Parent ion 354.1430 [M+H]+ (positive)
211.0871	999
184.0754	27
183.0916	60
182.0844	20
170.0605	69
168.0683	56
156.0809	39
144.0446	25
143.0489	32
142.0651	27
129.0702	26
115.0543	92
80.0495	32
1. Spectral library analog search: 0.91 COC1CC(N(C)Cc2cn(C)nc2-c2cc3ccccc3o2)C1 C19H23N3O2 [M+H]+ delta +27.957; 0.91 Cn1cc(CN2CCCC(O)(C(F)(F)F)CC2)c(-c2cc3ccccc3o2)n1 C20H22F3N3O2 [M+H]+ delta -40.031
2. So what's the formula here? C17H18F3N3O2
3. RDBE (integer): 9
4. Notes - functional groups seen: alcohol, tertiary amine, benzene ring, furan, pyrazole, trifluoromethyl
5. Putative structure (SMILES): CN(Cc1cn(C)nc1-c1cc2ccccc2o1)CC(O)C(F)(F)F
6. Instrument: Bruker timsTOF Pro 2
7. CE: stepped 20/40/60 eV
8. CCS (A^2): 174.8
